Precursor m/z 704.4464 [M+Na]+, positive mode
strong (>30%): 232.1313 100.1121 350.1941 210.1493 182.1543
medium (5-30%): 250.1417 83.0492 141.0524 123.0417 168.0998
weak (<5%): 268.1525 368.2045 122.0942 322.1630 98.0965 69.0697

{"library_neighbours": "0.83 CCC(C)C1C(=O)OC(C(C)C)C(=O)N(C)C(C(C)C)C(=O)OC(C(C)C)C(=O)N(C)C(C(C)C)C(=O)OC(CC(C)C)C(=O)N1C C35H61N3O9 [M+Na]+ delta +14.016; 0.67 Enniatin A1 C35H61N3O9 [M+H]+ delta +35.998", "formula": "C36H63N3O9", "rdbe": "7", "smiles": "CCC(C)C1C(=O)OC(C(C)C)C(=O)N(C)C(C(C)CC)C(=O)OC(C(C)C)C(=O)N(C)C(C(C)CC)C(=O)OC(C(C)C)C(=O)N1C", "name": "Enniatin A", "reported_from": "Fusarium oxysporum, Fusarium acuminatum", "instrument": "Orbitrap ID-X", "collision_energy": "NCE 60%"}
